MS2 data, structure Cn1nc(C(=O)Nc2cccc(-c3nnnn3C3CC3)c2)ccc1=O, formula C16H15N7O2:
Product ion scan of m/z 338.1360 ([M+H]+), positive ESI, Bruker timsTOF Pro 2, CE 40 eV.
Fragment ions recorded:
80.0140(10)(C4H2NO+)  94.0060(6)  94.0303(6)(C5H4NO+)  95.0133(15)  102.0337(6)(C7H4N+)  109.0290(13)  109.0401(14)(C5H5N2O+)  111.0558(29)(C5H7N2O+)  117.0452(51)  137.0351(100)(C6H5N2O2+)  145.0401(64)  255.0883(89)
